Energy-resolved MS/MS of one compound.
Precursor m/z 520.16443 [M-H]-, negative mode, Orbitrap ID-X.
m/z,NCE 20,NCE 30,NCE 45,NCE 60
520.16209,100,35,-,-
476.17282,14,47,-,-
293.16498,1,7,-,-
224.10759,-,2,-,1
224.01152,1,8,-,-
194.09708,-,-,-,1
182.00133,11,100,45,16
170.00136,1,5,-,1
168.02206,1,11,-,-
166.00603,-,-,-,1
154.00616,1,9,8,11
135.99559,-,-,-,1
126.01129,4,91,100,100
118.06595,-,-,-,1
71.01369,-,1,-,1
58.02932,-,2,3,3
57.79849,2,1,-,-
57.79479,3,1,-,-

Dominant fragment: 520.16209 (C28H27ClN3O5-) at low energy, 126.01129 (C6H5ClN-) at high energy.
- Major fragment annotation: 476.17282 C27H27ClN3O3-, 182.00133 C8H5ClNO2-, 168.02206 C8H7ClNO-, 154.00616 C7H5ClNO-, 126.01129 C6H5ClN-
- Suggest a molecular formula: C28H28ClN3O5
- Which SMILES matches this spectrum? c1(C(c2ccccc2)N2CCN(C(=O)COCC(=O)Nc3ccc(Cl)cc3C(=O)O)CC2)ccccc1
